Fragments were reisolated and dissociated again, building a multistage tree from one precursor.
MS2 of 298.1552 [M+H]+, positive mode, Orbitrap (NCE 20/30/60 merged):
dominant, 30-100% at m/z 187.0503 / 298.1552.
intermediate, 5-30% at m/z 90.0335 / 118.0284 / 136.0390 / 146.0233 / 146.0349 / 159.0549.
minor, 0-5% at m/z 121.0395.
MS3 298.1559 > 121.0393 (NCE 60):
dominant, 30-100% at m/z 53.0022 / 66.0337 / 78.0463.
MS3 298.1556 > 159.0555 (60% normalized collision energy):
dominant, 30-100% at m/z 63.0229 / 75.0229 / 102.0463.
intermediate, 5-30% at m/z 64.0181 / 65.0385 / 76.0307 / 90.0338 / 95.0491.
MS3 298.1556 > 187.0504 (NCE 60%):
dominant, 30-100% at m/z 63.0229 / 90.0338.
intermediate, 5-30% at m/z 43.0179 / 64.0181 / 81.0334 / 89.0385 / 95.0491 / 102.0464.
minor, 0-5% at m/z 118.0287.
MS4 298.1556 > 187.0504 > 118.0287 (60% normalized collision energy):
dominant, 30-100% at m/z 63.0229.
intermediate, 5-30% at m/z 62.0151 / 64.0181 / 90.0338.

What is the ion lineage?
C17H20N3O2+ -(C8H13NO)-> C9H7N2O+
C17H20N3O2+ -(C7H13N)-> C10H7N2O2+ -(C3H3NO)-> C7H4NO+
{"formula": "C17H19N3O2", "smiles": "Cc1nnc(-c2ccc(C(=O)N3CCC(C4CC4)C3)cc2)o1"}
